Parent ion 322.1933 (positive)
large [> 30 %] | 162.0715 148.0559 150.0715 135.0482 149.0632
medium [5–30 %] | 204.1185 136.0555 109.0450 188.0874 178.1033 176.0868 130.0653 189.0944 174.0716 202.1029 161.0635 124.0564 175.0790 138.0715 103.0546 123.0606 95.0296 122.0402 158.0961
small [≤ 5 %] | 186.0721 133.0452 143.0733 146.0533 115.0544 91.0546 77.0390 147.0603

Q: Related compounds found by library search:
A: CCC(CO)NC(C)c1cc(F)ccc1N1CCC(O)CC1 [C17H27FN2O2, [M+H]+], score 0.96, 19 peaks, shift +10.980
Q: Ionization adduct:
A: [M+H]+
Q: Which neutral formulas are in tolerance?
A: C17H24FN3O2 (+2.4 ppm), C15H29FNO3P (-2.8 ppm), C12H25ClFN7 (+5.1 ppm), C10H21F2N9O (+7.2 ppm), C12H22F3N7 (-8.9 ppm); 17 CHNOPSFCl formulas within 10 ppm
Q: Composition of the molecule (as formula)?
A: C17H24FN3O2
Q: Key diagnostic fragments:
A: 109.0450 = fluorobenzyl
Q: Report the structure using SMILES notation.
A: C=CCNC(=O)NC(C)c1cc(F)ccc1N1CCC(O)CC1
Q: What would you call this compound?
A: 1-{1-[5-fluoro-2-(4-hydroxypiperidin-1-yl)phenyl]ethyl}-3-(prop-2-en-1-yl)urea
Q: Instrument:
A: Bruker timsTOF Pro 2
Q: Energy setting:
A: 60 eV
Q: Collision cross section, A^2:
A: 176.1
